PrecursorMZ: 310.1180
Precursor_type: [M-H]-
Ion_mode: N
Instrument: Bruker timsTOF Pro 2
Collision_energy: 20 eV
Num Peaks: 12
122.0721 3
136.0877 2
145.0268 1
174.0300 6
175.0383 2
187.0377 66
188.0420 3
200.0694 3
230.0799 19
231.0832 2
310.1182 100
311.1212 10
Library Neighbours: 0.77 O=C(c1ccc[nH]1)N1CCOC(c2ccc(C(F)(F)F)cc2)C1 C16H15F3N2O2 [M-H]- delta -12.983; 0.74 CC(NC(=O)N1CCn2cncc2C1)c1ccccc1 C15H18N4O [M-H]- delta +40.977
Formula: C15H16F3N3O
Smiles: FC(F)(F)c1ccc(C2CN(Cc3c[nH]cn3)CCO2)cc1
